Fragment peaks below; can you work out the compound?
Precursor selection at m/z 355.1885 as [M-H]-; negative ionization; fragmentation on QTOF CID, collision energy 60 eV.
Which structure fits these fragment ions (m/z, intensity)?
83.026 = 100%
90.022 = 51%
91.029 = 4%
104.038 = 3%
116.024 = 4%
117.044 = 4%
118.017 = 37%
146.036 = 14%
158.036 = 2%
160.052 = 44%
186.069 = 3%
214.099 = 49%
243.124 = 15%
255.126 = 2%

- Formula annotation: C18H24N6O2
- What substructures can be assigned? amide, tertiary amine, nitrile
- Structure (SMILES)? CCN(Cc1noc(C)n1)C1CCCN(C(=O)c2c[nH]c(C#N)c2)CC1
- Compound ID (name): 4-(4-{ethyl[(5-methyl-1,2,4-oxadiazol-3-yl)methyl]amino}azepane-1-carbonyl)-1H-pyrrole-2-carbonitrile
